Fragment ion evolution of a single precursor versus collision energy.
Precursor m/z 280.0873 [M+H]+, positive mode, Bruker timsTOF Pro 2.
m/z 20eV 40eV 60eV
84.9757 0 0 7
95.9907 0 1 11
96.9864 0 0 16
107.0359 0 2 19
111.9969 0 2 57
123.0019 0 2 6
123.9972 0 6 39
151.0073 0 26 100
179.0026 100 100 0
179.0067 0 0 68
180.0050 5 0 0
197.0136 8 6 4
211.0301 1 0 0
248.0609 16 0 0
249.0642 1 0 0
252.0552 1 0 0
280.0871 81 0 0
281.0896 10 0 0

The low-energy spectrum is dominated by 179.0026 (C6H3N4OS+), the high-energy spectrum by 151.0073 (C5H3N4S+).
Exercise: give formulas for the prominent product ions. 248.0609 C10H10N5OS+, 179.0026 C6H3N4OS+, 151.0073 C5H3N4S+, 96.9864 C3HN2S+, 95.9907 C4H2NS+
Which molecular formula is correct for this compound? C11H13N5O2S
Give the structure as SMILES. [nH]1cnnc1-c1nc(C(=O)N2CCC(OC)C2)cs1
